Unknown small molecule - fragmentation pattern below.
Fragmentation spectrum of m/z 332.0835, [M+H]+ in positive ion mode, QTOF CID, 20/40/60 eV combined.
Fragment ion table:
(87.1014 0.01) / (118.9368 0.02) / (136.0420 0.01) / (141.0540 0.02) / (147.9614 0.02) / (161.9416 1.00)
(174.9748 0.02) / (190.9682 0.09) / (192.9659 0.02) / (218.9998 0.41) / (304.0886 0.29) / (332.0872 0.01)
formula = C13H18ClN3O3S
smiles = CC(C)CC1C(=O)NCCCN1C(=O)c1snc(O)c1Cl
